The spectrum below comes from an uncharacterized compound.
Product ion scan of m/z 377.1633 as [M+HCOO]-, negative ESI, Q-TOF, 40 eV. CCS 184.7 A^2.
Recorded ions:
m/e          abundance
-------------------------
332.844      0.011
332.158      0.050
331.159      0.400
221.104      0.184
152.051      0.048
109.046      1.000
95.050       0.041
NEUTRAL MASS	332.1649
PRECURSOR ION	C18H22FN4O4-
FRAGMENTS	331.159 C17H20FN4O2-; 221.104 C10H13N4O2-; 152.051 C8H7FNO-; 109.046 C7H6F-; 95.050 C6H7O-
NEUTRAL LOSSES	CH2O2 (formic acid from the adduct) to 331.159
FORMULA	C17H21FN4O2
RDBE	9
GROUPS	amide; alcohol; benzene ring; aryl fluoride
SMILES	Cn1cnnc1C1CC(O)C(CNC(=O)Cc2ccc(F)cc2)C1
NAME	2-(4-fluorophenyl)-N-{[(1R,2R,4S)-2-hydroxy-4-(4-methyl-4H-1,2,4-triazol-3-yl)cyclopentyl]methyl}acetamide
